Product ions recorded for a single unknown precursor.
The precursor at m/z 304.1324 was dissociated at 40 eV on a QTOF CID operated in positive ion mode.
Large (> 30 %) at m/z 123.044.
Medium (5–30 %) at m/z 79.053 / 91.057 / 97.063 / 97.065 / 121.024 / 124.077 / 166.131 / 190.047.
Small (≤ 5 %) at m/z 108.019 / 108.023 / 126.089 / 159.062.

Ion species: [M+Na]+. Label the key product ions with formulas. 126.089 C5H13NNaO+, 123.044 C7H7O2+, 97.065 C6H9O+, 97.063 C4H10NaO+, 79.053 C6H7+. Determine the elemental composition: C15H20FNO3. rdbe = 6. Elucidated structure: CCCOC1CCCN(C(=O)c2cc(F)ccc2O)C1.
